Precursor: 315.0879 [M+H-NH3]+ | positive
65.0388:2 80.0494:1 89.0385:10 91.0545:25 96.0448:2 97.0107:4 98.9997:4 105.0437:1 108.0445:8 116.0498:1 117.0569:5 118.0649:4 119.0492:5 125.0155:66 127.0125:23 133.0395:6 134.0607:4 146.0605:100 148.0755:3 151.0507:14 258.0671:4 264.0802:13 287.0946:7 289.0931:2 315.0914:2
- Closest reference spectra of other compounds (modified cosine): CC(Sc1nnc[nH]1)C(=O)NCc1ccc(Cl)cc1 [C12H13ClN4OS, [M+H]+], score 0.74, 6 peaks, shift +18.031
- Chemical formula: C17H18ClN3O2
- Are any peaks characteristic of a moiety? 125.0155 = chlorobenzyl; 91.0545 = benzyl/tropylium
- Which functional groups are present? amide; aniline nitrogen; benzene ring; aryl chloride
- Any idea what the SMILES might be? Cc1cccc(NCC(=O)NCc2cccc(Cl)c2)c1C(N)=O
- Instrument: Bruker timsTOF Pro 2
- Energy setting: 20/40/60 eV combined
- CCS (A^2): 176.2
